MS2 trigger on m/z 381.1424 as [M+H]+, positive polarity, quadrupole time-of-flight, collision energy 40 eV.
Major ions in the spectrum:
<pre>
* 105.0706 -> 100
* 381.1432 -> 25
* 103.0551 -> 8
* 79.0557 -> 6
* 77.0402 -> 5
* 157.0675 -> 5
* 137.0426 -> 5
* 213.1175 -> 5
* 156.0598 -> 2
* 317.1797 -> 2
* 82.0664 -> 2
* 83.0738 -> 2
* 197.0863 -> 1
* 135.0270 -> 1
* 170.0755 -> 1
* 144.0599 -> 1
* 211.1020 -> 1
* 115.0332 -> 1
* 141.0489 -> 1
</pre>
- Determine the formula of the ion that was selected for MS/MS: C17H25N4O2S2+
- Label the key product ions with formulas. 105.0706 C8H9+, 103.0551 C8H7+, 79.0557 C6H7+
- Which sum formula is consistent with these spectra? C17H24N4O2S2
- Suggested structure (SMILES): CCc1nsc(N2CCCN(S(=O)(=O)CCc3ccccc3)CC2)n1
